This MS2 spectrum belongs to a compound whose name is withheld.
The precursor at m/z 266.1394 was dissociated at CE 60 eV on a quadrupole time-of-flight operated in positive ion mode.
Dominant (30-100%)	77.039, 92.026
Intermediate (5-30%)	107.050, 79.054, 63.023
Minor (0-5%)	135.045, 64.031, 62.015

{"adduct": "[M+H]+", "formula": "C14H19NO4", "smiles": "CCOC(=O)C(C)N(C)C(=O)c1cccc(OC)c1"}
